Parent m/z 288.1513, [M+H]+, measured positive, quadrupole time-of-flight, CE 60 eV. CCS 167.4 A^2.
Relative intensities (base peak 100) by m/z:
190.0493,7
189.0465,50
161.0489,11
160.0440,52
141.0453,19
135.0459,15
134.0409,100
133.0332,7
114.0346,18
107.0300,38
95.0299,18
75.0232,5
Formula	C16H18FN3O
Smiles	C(=O)(c1ccn(-c2cccc(F)c2)n1)N(CC)C1CCC1
